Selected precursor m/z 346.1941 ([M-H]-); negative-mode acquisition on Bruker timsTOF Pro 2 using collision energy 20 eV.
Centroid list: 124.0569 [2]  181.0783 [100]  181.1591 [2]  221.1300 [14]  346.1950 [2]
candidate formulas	C20H30NO2P (-0.1 ppm), C19H26FN3O2 (+1.4 ppm), C18H31ClFNO2 (-3.9 ppm), C22H25N3O (+4.6 ppm), C19H29N3OS (-5.1 ppm); 28 CHNOPSFCl formulas within 10 ppm
formula	C19H26FN3O2
name	2-{[(1-{bicyclo[2.2.1]heptan-2-yl}ethyl)carbamoyl]amino}-N-(5-fluoro-2-methylphenyl)acetamide
smiles	Cc1ccc(F)cc1NC(=O)CNC(=O)NC(C)C1CC2CCC1C2
